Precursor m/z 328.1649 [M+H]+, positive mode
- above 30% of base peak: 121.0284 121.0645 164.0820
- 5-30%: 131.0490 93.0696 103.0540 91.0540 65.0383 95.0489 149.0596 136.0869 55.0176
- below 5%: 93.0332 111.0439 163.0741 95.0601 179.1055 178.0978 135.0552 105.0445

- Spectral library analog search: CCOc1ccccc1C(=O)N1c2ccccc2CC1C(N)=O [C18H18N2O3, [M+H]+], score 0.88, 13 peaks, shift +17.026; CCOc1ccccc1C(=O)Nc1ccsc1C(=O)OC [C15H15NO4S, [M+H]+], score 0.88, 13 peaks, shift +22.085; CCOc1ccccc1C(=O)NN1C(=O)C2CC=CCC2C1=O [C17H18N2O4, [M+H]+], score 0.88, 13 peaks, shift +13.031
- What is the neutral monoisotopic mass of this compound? 327.1583
- Candidate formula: C18H21N3O3
- Major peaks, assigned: 164.0820 C8H10N3O+, 131.0490 C9H7O+, 121.0645 C8H9O+, 121.0284 C7H5O2+, 103.0540 C8H7+, 93.0696 C7H9+, 91.0540 C7H7+, 65.0383 C5H5+
- Structural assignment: CCOc1ccccc1C(=O)N1CCN(C)c2nc(OC)ccc21
- MS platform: Orbitrap ID-X
- Which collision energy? NCE 60%
